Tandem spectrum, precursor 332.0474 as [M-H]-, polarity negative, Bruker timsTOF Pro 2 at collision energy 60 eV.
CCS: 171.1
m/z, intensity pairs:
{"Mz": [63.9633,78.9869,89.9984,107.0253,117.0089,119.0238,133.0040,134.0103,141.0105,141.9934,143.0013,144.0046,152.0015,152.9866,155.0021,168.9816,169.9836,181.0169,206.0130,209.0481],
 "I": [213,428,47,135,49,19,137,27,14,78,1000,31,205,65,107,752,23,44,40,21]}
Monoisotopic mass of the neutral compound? 333.0550. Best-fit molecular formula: C12H16ClN3O4S. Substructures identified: amide; sulfonamide; pyridine; piperidine; aryl chloride. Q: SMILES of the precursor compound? CS(=O)(=O)N1CCCCC1C(=O)Nc1ncc(Cl)cc1O. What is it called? N-(5-chloro-3-hydroxypyridin-2-yl)-1-methanesulfonylpiperidine-2-carboxamide.
